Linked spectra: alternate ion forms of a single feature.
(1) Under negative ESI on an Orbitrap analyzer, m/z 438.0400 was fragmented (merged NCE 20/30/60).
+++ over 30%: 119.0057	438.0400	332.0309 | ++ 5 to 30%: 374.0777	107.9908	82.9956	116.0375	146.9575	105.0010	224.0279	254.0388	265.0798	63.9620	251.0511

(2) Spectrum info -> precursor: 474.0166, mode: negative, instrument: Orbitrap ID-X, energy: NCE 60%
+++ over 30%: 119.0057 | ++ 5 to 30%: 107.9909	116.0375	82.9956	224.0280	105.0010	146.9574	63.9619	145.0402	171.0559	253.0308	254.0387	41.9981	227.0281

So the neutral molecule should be 439.0473 from 438.0400 as [M-H]-, 439.0472 from 474.0166 as [M+Cl]-.
formula	C18H15F2N3O4S2
fragments	from the [M+Cl]- precursor, 119.0057 C3HF2N2O-, 116.0375 C7H4N2-, 107.9909 C5H2NS-, 105.0010 C3H5O2S-, 82.9956 C4H3S-
smiles	c1cc2c(s1)S(=O)(=O)C(C)CC2NC(=O)c1ccc(-c2noc(C(F)F)n2)cc1
